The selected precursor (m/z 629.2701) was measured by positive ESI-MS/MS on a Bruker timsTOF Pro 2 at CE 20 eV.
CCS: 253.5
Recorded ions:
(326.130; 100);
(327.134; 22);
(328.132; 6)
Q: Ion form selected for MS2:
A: [2M+Na]+
Q: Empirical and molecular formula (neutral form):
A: C16H21N3OS
Q: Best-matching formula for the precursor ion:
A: C32H42N6NaO2S2+
